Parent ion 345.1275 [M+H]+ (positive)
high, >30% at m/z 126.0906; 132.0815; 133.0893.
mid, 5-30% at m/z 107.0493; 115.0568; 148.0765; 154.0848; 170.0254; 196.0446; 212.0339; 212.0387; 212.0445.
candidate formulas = C18H20N2O3S (+2.2 ppm), C14H19F2N4O2P (-3.3 ppm), C15H18F2N2O5 (+5.4 ppm), C18H17FN2O4 (+8.7 ppm); 81 CHNOPSFCl formulas within 10 ppm
formula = C18H20N2O3S
fragments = 212.0387 C9H10NO3S+, 196.0446 C9H10NO2S+, 170.0254 C7H8NO2S+, 148.0765 C9H10NO+, 133.0893 C9H11N+, 132.0815 C9H10N+
rdbe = 10
smiles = CC(=O)Nc1cc(S(=O)(=O)NC2CC2c2ccccc2)ccc1C
name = N-{2-methyl-5-[(2-phenylcyclopropyl)sulfamoyl]phenyl}acetamide
instrument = Bruker timsTOF Pro 2
collision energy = 20 eV
ccs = 181.4
